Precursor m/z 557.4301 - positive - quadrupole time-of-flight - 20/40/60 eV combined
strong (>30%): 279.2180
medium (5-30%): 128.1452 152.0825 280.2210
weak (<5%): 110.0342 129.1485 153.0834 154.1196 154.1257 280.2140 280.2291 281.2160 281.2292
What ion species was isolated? [2M+H]+. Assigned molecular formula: C15H26N4O. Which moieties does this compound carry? urea, piperidine, pyrazole. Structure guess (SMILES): CC(C)C1CCCCN1C(=O)Nc1cnn(CCC)c1. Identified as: 2-(propan-2-yl)-N-(1-propyl-1H-pyrazol-4-yl)piperidine-1-carboxamide.
